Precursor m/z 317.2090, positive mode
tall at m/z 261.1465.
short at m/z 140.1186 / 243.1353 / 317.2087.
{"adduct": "[M+H]+", "candidate_formulas": "C16H24N6O (+1.8 ppm), C15H28F4O2 (-2.6 ppm), C11H24F4N6 (+5.9 ppm); 16 CHNOPSFCl formulas within 10 ppm", "formula": "C16H24N6O", "name": "3-amino-N-(1,3-di-tert-butyl-1H-pyrazol-5-yl)pyrazine-2-carboxamide", "smiles": "CC(C)(C)c1cc(NC(=O)c2nccnc2N)n(C(C)(C)C)n1", "instrument": "Bruker timsTOF Pro 2", "collision_energy": "20 eV", "ccs": "180.5"}
